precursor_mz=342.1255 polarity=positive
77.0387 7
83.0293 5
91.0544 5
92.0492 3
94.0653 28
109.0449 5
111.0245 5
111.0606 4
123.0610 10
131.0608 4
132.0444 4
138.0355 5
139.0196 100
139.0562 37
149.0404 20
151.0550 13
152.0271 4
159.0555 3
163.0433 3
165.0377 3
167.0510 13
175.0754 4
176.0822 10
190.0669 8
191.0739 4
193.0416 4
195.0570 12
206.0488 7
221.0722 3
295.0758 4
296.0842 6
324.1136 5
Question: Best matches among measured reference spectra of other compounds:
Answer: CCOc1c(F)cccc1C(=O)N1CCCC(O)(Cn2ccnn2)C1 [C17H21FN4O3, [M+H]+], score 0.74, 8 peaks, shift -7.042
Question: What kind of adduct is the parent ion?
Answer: [M+H]+
Question: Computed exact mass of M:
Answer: 341.1176
Question: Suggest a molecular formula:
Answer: C18H16FN3O3
Question: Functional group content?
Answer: amide, benzene ring, aryl fluoride
Question: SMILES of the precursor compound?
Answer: CCOc1c(F)cccc1-c1nc(CC(=O)Nc2ccccc2)no1
Question: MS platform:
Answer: Bruker timsTOF Pro 2
Question: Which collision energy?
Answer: 40 eV
Question: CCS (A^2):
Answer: 176.9
